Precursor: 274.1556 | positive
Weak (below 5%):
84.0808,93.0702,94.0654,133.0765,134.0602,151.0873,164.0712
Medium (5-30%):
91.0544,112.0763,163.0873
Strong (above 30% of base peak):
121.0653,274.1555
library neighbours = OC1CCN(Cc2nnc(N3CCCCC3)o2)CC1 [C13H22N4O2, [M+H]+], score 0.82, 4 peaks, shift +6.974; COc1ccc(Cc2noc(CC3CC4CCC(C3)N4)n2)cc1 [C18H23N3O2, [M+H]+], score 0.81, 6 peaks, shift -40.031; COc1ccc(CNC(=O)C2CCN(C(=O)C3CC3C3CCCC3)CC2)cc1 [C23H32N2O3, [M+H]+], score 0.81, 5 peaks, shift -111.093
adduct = [M+H]+
candidate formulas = C7H21ClFN7O (+1.1 ppm), C10H22F3N3S (-1.2 ppm), C15H19N3O2 (+2.2 ppm), C12H23ClF3N (+4.4 ppm), C14H24ClNO2 (-4.5 ppm); 12 CHNOPSFCl formulas within 10 ppm
formula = C15H19N3O2
fragments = 163.0873 C9H11N2O+, 121.0653 C8H9O+, 93.0702 C7H9+, 91.0544 C7H7+, 84.0808 C5H10N+
groups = methoxy; secondary amine; benzene ring; piperidine
smiles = COc1ccccc1Cc1noc(C2CCNCC2)n1
instrument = Bruker timsTOF Pro 2
collision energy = 20 eV
ccs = 161.7
